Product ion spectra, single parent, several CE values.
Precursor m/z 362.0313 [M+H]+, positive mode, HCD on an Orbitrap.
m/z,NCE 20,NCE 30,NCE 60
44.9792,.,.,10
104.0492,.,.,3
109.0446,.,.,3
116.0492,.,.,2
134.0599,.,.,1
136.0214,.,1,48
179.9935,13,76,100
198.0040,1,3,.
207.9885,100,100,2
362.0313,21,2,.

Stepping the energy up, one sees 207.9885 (C9H6NOS2+) lose its lead to 179.9935 (C8H6NS2+).
Peak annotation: 207.9885 C9H6NOS2+, 179.9935 C8H6NS2+, 136.0214 C7H6NS+, 44.9792 CHS+. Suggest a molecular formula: C17H12FNO3S2. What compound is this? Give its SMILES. O=C(CSc1nc2ccccc2s1)OCC(=O)c1ccc(F)cc1.
